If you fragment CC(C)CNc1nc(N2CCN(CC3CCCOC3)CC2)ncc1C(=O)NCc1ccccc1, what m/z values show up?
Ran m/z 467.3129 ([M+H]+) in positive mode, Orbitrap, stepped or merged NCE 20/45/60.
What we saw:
strong (>30%): 91.0543 [C7H7+] 219.1245 [C11H15N4O+] 326.1983 [C18H24N5O+] 467.3128 [C26H39N6O2+]
medium (5-30%): 84.0807 [C5H10N+] 163.0617 191.1294 [C10H15N4+] 221.1402 [C11H17N4O+]
